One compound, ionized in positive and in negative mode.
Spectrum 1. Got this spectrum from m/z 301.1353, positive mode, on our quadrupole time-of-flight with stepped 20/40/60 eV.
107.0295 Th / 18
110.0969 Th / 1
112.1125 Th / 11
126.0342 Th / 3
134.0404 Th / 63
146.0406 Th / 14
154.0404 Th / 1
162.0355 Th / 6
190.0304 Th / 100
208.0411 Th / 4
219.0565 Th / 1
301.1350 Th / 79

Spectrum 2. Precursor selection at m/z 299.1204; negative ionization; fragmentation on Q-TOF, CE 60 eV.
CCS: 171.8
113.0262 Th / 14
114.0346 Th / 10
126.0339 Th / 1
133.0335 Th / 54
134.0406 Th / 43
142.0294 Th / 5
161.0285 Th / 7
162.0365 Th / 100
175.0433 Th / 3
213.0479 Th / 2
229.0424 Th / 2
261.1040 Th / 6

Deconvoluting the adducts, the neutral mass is 300.1280 from 301.1353 as [M+H]+; 300.1277 from 299.1204 as [M-H]-.
Question: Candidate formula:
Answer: C17H17FN2O2
Question: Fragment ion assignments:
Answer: from the [M-H]- precursor, 162.0365 C9H5FNO-, 134.0406 C8H5FN-, 133.0335 C8H4FN-, 114.0346 C8H4N-, 113.0262 C8H3N-
Question: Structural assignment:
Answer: O=C(c1cc2cc(F)ccc2nc1O)N1CC2CCCC2C1
